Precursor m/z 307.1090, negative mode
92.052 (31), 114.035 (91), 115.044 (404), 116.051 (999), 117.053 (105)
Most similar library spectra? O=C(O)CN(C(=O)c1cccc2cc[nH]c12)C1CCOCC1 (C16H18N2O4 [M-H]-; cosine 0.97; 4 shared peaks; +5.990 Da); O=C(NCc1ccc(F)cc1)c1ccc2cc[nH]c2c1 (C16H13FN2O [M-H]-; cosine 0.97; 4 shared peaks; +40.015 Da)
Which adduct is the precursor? [M-H]-
What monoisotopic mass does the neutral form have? 308.1161
Candidate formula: C18H16N2O3
Structure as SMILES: O=C(O)CCc1ccc(NC(=O)c2ccc3cc[nH]c3c2)cc1
MS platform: Bruker timsTOF Pro 2
Collision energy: 60 eV
CCS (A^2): 168.4
